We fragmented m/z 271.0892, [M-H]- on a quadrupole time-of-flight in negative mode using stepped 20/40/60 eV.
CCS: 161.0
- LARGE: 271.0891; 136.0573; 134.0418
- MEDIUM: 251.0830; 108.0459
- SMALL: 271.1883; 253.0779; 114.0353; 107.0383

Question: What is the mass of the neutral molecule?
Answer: 272.0961
Question: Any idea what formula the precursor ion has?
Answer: C15H12FN2O2-
Question: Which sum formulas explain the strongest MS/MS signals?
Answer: 136.0573 C8H7FN-; 134.0418 C8H5FN-; 108.0459 C6H6NO-
Question: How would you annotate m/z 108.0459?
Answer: C6H6NO-
Question: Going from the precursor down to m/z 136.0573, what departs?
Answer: C7H5NO2
Question: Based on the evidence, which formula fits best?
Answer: C15H13FN2O2
Question: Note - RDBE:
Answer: 10
Question: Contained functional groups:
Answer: amide, benzene ring, pyridine, aryl fluoride
Question: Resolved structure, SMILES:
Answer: Cc1cc(=O)c(C(=O)N2CCc3ccc(F)cc32)c[nH]1
